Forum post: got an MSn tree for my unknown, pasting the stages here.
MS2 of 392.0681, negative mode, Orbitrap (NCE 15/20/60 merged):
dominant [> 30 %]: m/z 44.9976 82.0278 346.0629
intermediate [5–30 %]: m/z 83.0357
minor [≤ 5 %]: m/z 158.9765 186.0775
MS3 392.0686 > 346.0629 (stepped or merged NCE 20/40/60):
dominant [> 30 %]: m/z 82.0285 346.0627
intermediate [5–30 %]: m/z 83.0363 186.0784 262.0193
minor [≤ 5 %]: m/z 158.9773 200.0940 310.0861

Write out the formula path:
C17H16Cl2N5O2- -(CH2O2)-> C16H14Cl2N5-
How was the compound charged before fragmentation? [M+HCOO]-
Molecular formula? C16H15Cl2N5
Structure, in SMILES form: Clc1cccc(Cl)c1CNc1ccc(CNc2ncn[nH]2)cc1
